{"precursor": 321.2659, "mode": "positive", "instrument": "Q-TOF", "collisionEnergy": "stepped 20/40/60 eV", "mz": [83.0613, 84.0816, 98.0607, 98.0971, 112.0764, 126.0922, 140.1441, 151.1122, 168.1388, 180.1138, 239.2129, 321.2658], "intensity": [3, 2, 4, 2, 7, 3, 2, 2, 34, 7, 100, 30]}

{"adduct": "[M+H]+", "candidate_formulas": "C15H33FN4O2 (-0.4 ppm), C17H37ClN2O (-2.6 ppm), C18H32N4O (+3.2 ppm); 7 CHNOPSFCl formulas within 10 ppm", "formula": "C18H32N4O", "fragments": "239.2129 C14H27N2O+; 180.1138 C9H14N3O+; 168.1388 C10H18NO+", "smiles": "Cc1nccn1CC(C)CNC(=O)N1CCCCC1CC(C)C"}
